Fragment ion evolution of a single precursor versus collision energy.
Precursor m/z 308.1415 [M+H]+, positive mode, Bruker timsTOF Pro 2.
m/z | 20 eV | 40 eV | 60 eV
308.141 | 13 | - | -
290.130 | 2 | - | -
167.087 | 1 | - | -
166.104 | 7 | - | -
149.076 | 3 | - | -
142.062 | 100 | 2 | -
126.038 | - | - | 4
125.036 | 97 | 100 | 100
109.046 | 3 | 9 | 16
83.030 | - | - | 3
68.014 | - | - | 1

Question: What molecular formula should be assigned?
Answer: C15H18FN3O3
Question: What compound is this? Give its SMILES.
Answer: Cn1nc(C(=O)NC(C)(CO)Cc2ccccc2F)cc1O
Question: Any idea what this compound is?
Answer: N-{2-[(2-fluorophenyl)methyl]-1-hydroxypropan-2-yl}-5-hydroxy-1-methyl-1H-pyrazole-3-carboxamide
